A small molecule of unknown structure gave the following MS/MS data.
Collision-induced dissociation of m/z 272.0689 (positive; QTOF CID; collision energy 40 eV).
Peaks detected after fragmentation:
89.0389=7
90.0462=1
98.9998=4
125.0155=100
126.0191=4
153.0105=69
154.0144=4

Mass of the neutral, [M+H]+ basis: 272.0689 - 1.0073 = 271.0616 Da
33 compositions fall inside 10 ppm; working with C12H14ClNO4 (+1.8 ppm; RDBE 6).
Reading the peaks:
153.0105 C8H6ClO+, loss of C4H9NO3
125.0155 C7H6Cl+, loss of C5H9NO4; chlorobenzyl
89.0389 C7H5+, loss of C5H10ClNO4
Annotation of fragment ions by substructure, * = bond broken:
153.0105 *C(=O)c1cccc(Cl)c1C
125.0155 *c1cccc(Cl)c1C
89.0389 *c1cccc(*)c1C
With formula C12H14ClNO4, the structure that explains the spectrum is Cc1c(Cl)cccc1C(=O)NCC(C)(O)C(=O)O.
Stereo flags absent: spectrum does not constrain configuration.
